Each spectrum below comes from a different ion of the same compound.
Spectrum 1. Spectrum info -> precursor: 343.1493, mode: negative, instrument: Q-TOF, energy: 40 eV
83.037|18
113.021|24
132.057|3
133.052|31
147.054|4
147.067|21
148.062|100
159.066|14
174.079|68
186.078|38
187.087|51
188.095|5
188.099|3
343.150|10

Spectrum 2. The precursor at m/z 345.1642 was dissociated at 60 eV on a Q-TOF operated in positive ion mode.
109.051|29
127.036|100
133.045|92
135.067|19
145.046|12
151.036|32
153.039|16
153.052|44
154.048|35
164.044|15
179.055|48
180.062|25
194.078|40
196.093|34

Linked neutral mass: 344.1566 from 343.1493 as [M-H]-, 344.1569 from 345.1642 as [M+H]+
{"formula": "C17H18F2N6", "fragments": "from the [M-H]- precursor, 187.087 C9H9N5-; 186.078 C9H8N5-; 174.079 C8H8N5-; 148.062 C6H6N5-; 133.052 C6H5N4-", "smiles": "Cc1cc(NC2CCN(C)C2c2ccc(F)c(F)c2)n2ncnc2n1"}
